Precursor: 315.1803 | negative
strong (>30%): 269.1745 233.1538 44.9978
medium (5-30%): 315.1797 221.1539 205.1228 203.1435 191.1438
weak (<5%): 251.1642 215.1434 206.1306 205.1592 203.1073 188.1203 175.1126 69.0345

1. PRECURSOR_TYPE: [M+HCOO]-
2. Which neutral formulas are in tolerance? C16H27FS (+1.3 ppm), C8H23FN6O3 (+2.0 ppm), C15H26O4 (-3.7 ppm)
3. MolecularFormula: C15H26O4
4. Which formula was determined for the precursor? C16H27O6-
5. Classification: Alcohols and polyols
6. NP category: Terpenoids / Sesquiterpenoids / Drimane sesquiterpenoids
7. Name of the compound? 12-Hydroxy-6-epi-albrassitriol
8. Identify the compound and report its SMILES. CC1(C)CCCC2(C)C1C(O)C=C(CO)C2(O)CO
9. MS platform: Orbitrap ID-X, MSn scans merged into one pseudo-MS2
10. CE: stepped or merged NCE 20/30/40/60
